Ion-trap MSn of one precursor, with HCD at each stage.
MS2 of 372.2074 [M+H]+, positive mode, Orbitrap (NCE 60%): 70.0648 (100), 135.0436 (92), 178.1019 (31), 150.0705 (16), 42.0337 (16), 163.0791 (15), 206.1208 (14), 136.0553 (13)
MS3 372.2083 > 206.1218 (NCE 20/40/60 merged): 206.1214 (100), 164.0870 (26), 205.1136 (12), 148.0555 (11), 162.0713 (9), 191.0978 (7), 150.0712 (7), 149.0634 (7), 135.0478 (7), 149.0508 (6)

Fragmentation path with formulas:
C21H27FN3O2+ -(C9H12NO2)-> C12H15FN2+
Formula: C21H26FN3O2
Smiles: COc1ccccc1C(=O)NC(C)c1cc(F)ccc1N1CCN(C)CC1
Name: N-{1-[5-fluoro-2-(4-methylpiperazin-1-yl)phenyl]ethyl}-2-methoxybenzamide
